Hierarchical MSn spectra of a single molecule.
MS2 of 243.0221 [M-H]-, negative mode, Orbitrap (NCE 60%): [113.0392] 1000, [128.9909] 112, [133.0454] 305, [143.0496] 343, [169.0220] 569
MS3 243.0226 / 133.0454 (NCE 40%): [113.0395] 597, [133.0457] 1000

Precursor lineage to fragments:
C11H9ClFO3-, minus C2H3ClO3 gives C9H6F-
MolecularFormula: C11H10ClFO3
Give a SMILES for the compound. O=C(O)C1CCOC1c1ccc(Cl)c(F)c1
